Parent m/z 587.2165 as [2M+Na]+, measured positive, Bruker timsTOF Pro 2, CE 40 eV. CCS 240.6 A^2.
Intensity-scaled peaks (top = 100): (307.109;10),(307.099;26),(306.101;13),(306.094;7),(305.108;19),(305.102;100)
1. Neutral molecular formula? C14H19ClN2O2
2. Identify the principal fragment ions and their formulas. 305.102 C14H19ClN2NaO2+
